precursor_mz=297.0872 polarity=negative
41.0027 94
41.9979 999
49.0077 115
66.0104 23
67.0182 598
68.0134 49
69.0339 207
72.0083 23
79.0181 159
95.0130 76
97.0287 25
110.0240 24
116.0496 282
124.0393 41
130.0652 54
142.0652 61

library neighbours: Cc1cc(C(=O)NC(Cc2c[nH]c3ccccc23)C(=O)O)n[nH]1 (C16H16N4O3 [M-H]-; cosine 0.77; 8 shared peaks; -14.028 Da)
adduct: [M-H]-
neutral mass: 298.0954
formula: C16H14N2O4
fragments: 116.0496 C8H6N-; 95.0130 C5H3O2-; 79.0181 C5H3O-; 69.0339 C4H5O-; 67.0182 C4H3O-; 49.0077 C4H-; 41.9979 CNO-; 41.0027 C2HO-
rdbe: 11
class: Organic acids and derivatives > Carboxylic acids and derivatives > Amino acids, peptides, and analogues
groups: carboxylic acid; amide; benzene ring; indole; furan
smiles: c1ccoc1C(=O)NC(Cc1c[nH]c2ccccc12)C(=O)O
instrument: Orbitrap ID-X
collision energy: 60% (normalized)
